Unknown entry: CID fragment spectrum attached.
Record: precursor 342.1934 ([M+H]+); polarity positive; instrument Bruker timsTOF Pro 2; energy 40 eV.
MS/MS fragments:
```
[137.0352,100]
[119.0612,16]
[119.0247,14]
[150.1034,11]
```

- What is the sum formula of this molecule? C18H23N5O2
- Functional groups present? urea; pyridine; pyrazole; alkyne
- Putative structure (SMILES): C#CCn1cc(CN(C)C(=O)Nc2ccc(OCC(C)C)nc2)cn1
